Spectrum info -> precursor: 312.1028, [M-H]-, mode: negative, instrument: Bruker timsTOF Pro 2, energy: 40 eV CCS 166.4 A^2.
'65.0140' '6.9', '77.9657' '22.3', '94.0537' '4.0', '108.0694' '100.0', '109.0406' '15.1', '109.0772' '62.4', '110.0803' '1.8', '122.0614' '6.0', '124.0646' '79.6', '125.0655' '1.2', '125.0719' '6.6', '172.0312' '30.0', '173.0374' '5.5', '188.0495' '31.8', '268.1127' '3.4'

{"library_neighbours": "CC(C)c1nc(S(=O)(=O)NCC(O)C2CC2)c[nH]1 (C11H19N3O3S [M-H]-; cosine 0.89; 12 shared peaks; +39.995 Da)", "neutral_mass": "313.1096", "candidate_formulas": "C13H16F5NO2 (-0.1 ppm), C13H19N3O4S (+1.4 ppm), C8H14F3N7O3 (-3.0 ppm); 46 CHNOPSFCl formulas within 10 ppm", "formula": "C13H19N3O4S", "fragments": "188.0495 C6H10N3O2S-; 172.0312 C6H8N2O2S-; 122.0614 C7H8NO-; 109.0772 C6H9N2-; 108.0694 C6H8N2-; 94.0537 C5H6N2-; 77.9657 NO2S-; 65.0140 C3HN2-", "groups": "carboxylic acid; sulfonamide; pyrrolidine; imidazole", "smiles": "CC(C)c1nc(S(=O)(=O)N2CC3(C)CC2(C(=O)O)C3)c[nH]1", "name": "4-methyl-2-{[2-(propan-2-yl)-1H-imidazol-4-yl]sulfonyl}-2-azabicyclo[2.1.1]hexane-1-carboxylic acid"}
